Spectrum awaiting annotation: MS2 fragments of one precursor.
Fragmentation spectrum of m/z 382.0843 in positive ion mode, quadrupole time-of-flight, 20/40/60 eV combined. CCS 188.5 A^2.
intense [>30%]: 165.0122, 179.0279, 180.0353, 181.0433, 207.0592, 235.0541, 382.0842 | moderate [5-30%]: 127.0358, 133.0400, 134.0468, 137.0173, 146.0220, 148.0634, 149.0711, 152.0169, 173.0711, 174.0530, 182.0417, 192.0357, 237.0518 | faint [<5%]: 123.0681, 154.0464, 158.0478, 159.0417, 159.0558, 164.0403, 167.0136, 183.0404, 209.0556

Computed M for [M+H]+: 382.0843 - 1.0073 = 381.0770
Accurate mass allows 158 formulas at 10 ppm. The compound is C17H14F3N3O2S (+3.0 ppm, 11 rings plus double bonds).
Subformula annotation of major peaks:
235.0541 C11H11N2O2S+, loss of C6H4F3N
207.0592 C10H11N2OS+, loss of C7H4F3NO
181.0433 C8H9N2OS+, loss of C9H6F3NO
179.0279 C8H7N2OS+, loss of C9H8F3NO
165.0122 C7H5N2OS+, loss of C10H10F3NO
Bond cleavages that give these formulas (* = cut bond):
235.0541 *C(=O)C(C)Sc1nc2ccc(OC)cc2[nH]1
207.0592 *C(C)Sc1nc2ccc(OC)cc2[nH]1
181.0433 *Sc1nc2ccc(OC)cc2[nH]1
179.0279 *Sc1nc2ccc(OC)cc2[nH]1
ID: COc1ccc2nc(SC(C)C(=O)Nc3ccc(F)c(F)c3F)[nH]c2c1  FORMULA: C17H14F3N3O2S
